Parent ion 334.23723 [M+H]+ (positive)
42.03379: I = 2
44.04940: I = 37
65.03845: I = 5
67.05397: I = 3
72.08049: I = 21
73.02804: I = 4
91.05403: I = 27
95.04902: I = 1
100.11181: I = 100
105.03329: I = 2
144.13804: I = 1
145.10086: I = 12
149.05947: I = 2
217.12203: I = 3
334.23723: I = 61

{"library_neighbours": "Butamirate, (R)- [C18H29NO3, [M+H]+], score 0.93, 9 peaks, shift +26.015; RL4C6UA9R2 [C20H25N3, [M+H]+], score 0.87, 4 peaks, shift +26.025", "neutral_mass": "333.2304", "formula": "C20H31NO3", "class": "Benzenoids > Benzene and substituted derivatives", "smiles": "CCN(CC)CCOCCOC(=O)C1(c2ccccc2)CCCC1", "name": "carbetapentane", "instrument": "Orbitrap ID-X, MSn scans merged into one pseudo-MS2", "collision_energy": "NCE 20/40/45/60 merged"}
